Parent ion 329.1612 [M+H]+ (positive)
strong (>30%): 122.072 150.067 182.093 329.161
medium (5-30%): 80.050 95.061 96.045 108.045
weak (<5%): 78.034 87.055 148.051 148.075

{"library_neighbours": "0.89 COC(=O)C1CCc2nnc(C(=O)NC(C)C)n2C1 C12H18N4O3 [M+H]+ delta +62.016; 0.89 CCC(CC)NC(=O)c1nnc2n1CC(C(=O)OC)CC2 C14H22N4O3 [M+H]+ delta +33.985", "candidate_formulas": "C17H20N4O3 (+1.2 ppm), C14H27ClF2N2S (-3.7 ppm), C16H24O7 (+5.2 ppm), C17H20F4N2 (-7.1 ppm); 46 CHNOPSFCl formulas within 10 ppm", "formula": "C17H20N4O3", "fragments": "182.093 C8H12N3O2+; 150.067 C7H8N3O+; 148.075 C9H10NO+; 148.051 C7H6N3O+; 122.072 C6H8N3+", "groups": "ester, amide, methoxy, benzene ring", "smiles": "COC(=O)C1CCc2nnc(C(=O)Nc3ccc(C)c(C)c3)n2C1", "instrument": "Bruker timsTOF Pro 2", "collision_energy": "40 eV", "ccs": "185.9"}
